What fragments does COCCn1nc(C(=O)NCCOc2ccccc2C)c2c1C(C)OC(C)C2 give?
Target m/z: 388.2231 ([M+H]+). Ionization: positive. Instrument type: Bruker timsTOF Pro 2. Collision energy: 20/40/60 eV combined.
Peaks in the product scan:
135.0572[15] / 179.0826[6] / 193.0984[17] / 236.1404[5] / 237.1243[100] / 280.1664[21] / 370.2133[3] / 388.2225[48]
Ion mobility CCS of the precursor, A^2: 196.5
